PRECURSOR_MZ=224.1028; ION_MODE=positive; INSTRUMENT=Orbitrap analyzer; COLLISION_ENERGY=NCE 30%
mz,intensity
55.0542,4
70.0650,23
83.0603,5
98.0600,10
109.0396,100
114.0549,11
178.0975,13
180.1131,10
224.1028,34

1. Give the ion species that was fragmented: [M+H]+
2. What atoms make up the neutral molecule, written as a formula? C10H13N3O3
3. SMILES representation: c1cnn(C)c1C(=O)N1CCCC1C(=O)O
